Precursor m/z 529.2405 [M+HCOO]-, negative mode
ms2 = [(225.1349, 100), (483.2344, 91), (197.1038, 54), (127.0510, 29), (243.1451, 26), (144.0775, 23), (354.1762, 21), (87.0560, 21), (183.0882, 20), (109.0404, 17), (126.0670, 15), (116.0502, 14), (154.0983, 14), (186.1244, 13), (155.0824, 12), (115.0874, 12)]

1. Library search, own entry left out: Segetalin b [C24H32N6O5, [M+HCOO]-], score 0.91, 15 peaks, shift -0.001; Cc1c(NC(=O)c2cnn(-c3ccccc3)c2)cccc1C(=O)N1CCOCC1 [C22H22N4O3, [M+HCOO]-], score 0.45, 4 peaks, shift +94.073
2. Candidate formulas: C23H36N2O9 (+0.4 ppm), C24H32N6O5 (-2.3 ppm), C35H32O2 (+4.3 ppm), C21H33FN6O6 (-4.7 ppm); 98 CHNOPSFCl formulas within 5 ppm
3. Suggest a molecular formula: C24H32N6O5
4. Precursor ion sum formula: C25H33N6O7-
5. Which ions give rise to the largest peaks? 483.2344 C24H31N6O5-, 354.1762 C15H24N5O5-, 116.0502 C8H6N-
6. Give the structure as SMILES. CC1NC(=O)CNC(=O)C(C(C)C)NC(=O)C(C)NC(=O)C(Cc2c[nH]c3ccccc23)NC1=O
7. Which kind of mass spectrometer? Orbitrap ID-X, MSn scans merged into one pseudo-MS2
8. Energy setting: stepped or merged NCE 15/20/40/60
